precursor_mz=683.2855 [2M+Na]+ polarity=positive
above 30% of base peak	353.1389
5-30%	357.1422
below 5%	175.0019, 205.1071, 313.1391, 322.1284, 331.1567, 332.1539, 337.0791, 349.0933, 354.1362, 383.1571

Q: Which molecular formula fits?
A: C17H19FN4O2
Q: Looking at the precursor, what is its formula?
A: C34H38F2N8NaO4+
Q: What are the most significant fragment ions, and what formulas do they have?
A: 353.1389 C17H19FN4NaO2+
Q: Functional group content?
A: amide; benzene ring; piperidine; pyrimidine; aryl fluoride
Q: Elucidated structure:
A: Nc1nccc(C2CCCN(C(=O)COc3ccc(F)cc3)C2)n1
Q: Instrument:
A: Bruker timsTOF Pro 2
Q: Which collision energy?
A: 20/40/60 eV combined
Q: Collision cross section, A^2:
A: 247.2
